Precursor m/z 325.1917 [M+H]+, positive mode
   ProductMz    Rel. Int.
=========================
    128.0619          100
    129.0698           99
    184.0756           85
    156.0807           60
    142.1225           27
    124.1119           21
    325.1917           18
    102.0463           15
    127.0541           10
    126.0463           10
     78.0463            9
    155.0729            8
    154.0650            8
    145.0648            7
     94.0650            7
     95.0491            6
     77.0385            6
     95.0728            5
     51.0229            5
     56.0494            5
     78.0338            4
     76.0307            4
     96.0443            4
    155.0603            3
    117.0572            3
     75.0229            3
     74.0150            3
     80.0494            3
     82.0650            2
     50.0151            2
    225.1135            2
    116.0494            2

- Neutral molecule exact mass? 324.1838
- Top-ranked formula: C20H24N2O2
- Best-matching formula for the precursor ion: C20H25N2O2+
- Annotation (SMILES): CCC1(CO)CCN(C(=O)c2cncc(-c3ccccc3)c2)CC1
- Which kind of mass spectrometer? Orbitrap ID-X, MSn scans merged into one pseudo-MS2
- Energy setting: stepped or merged NCE 20/40/45/60
